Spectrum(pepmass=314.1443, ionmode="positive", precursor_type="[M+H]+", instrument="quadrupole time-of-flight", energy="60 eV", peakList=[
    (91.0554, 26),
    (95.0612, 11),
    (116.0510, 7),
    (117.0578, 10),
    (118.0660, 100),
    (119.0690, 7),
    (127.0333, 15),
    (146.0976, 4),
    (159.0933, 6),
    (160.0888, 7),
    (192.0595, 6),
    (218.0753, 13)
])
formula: C16H19N5S
smiles: n1nc(-c2ccc(C)cc2)n(CC)c1SCCn1ccnc1
